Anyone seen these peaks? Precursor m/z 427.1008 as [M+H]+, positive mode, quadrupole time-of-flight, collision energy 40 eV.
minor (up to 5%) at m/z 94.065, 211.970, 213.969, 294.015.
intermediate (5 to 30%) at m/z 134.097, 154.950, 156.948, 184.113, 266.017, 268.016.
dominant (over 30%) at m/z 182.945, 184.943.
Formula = C22H23BrN2O2
Rdbe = 12
Smiles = O=C(Nc1ccc2c(c1)CCC2)C1CCN(C(=O)c2ccc(Br)cc2)CC1
